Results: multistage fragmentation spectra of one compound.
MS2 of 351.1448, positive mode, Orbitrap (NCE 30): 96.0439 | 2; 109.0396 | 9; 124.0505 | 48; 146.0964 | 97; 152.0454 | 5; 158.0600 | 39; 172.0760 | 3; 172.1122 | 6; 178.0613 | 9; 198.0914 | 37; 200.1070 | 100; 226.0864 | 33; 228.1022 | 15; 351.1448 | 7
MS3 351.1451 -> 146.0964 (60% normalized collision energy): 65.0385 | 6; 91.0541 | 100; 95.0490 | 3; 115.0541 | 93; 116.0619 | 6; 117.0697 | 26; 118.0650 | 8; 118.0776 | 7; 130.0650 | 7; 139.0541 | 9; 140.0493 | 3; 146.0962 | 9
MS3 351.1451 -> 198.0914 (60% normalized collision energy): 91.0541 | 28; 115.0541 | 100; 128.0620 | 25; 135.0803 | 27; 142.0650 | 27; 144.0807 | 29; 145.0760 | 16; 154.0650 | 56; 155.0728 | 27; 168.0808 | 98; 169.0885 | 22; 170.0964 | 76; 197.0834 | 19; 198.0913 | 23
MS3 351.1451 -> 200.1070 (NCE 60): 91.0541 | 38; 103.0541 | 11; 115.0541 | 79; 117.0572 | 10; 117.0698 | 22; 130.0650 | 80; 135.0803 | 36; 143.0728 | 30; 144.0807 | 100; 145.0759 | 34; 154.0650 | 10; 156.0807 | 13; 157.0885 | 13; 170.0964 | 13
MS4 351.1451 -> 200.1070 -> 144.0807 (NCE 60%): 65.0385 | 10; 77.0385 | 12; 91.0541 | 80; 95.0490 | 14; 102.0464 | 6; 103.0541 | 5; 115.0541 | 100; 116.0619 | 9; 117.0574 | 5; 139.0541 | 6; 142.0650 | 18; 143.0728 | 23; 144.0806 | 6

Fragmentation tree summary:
C19H19N4O3+ -(C9H7N3O3)-> C10H12N+
C19H19N4O3+ -(C6H7N3O2)-> C13H12NO+
C19H19N4O3+ -(C6H5N3O2)-> C13H14NO+ -(C3H4O)-> C10H10N+
- What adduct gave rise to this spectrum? [M+H]+
- Assigned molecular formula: C19H18N4O3
- SMILES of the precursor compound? Cc1nc(-c2noc(C3CC(=O)N(c4ccc5c(c4)CCC5)C3)n2)co1
